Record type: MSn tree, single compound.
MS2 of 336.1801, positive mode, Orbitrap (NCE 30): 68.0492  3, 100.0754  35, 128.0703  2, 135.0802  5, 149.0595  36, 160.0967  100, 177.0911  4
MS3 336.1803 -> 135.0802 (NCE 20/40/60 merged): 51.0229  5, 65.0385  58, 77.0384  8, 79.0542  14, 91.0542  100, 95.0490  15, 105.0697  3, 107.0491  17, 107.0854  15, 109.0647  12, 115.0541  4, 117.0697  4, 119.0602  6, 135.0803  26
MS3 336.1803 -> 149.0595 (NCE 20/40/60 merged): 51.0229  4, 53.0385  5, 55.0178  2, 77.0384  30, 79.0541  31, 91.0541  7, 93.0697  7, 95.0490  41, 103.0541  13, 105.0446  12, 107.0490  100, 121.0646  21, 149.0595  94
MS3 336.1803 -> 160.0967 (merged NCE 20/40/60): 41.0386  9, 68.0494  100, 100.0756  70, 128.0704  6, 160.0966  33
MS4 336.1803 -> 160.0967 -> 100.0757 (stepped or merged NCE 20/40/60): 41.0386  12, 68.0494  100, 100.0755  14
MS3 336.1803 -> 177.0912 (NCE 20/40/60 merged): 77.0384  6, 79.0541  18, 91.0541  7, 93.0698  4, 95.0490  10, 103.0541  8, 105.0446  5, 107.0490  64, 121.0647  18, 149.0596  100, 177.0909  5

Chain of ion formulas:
C18H26NO5+ -(C9H15NO4)-> C9H11O+
C18H26NO5+ -(C9H17NO3)-> C9H9O2+
C18H26NO5+ -(C11H12O2)-> C7H14NO3+ -(C2H4O2)-> C5H10NO+
C18H26NO5+ -(C7H13NO3)-> C11H13O2+
How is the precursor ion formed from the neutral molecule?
[M+H]+
Based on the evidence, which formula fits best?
C18H25NO5
Tentative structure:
CCOc1ccccc1CCC(=O)N1CC(OC)CC1C(=O)OC
